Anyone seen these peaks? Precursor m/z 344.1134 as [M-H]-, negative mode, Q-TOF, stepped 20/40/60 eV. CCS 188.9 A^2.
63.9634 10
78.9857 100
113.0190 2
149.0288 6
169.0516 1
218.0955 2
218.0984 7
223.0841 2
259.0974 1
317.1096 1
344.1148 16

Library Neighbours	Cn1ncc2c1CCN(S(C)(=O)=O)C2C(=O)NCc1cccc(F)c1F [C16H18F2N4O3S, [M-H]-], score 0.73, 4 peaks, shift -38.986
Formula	C16H21F2NO3S
Smiles	CS(=O)(=O)CCC(=O)NC(c1ccc(F)cc1F)C1CCCC1
Name	N-[cyclopentyl(2,4-difluorophenyl)methyl]-3-methanesulfonylpropanamide
